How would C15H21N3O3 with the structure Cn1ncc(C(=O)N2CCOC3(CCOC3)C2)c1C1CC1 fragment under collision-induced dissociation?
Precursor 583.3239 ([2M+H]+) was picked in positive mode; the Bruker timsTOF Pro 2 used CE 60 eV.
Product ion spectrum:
83.0493 6 C5H7O+
121.0764 17 C7H9N2+
126.0915 3 C7H12NO+
149.0712 100 C8H9N2O+
292.1659 14 C15H22N3O3+
Collision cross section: 230.9
